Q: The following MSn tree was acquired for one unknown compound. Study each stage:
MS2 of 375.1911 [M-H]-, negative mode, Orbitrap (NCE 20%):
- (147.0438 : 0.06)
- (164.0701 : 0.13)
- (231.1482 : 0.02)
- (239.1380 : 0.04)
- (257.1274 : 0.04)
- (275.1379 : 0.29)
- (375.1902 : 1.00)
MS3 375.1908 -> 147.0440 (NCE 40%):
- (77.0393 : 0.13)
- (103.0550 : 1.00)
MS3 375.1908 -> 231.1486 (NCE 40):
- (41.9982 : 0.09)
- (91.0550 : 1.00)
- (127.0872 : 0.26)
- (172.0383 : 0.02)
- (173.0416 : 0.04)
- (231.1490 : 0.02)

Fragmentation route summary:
C20H27N2O5- -(C6H8O4)-> C14H19N2O-
Question: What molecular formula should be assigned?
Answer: C20H28N2O5
Question: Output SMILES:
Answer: CC(C)(C)OC(=O)N1CCC(C(=O)NC(Cc2ccccc2)C(=O)O)CC1
